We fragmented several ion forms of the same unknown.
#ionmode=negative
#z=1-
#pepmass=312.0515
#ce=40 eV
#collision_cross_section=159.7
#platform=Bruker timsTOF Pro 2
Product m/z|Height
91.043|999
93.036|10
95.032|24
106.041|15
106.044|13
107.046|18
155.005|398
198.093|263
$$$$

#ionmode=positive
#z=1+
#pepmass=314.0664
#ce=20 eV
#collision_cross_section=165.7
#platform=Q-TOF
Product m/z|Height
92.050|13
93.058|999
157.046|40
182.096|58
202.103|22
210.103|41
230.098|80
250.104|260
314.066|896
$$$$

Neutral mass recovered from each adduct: 313.0588 from 312.0515 as [M-H]-, 313.0591 from 314.0664 as [M+H]+.
Formula:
C14H13F2NO3S
Which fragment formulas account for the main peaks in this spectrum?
from the [M-H]- precursor, 155.005 C6H5NO2S-
Assigned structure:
O=S(=O)(Cc1ccncc1)Cc1cccc(OC(F)F)c1
Annotated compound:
4-({[3-(difluoromethoxy)phenyl]methanesulfonyl}methyl)pyridine
